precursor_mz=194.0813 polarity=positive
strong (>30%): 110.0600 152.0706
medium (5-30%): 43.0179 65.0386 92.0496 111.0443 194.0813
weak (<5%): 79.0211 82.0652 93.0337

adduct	[M+H]+
formula	C10H11NO3
fragments	152.0706 C8H10NO2+; 110.0600 C6H8NO+; 93.0337 C6H5O+; 92.0496 C6H6N+; 82.0652 C5H8N+; 65.0386 C5H5+; 43.0179 C2H3O+
neutral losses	C2H2O (ketene) to 152.0706
rdbe	6
class	Benzenoids / Phenol esters
groups	ester, amide, benzene ring
smiles	CC(=O)Nc1ccc(OC(C)=O)cc1
name	Diacetamate
instrument	Orbitrap ID-X
collision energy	merged NCE 20/30/60
